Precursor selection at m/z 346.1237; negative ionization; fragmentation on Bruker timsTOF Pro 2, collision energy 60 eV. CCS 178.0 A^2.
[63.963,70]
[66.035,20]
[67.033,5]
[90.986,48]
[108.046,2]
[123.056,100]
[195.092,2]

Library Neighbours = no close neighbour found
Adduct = [M-H]-
Formula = C17H21N3O3S
Fragments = 123.056 C6H7N2O-, 90.986 C2H3O2S-, 66.035 C4H4N-, 63.963 O2S-
Smiles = c1ccc(C(C)N(C)C(=O)c2ccc[nH]2)cc1N1CCCS1(=O)=O
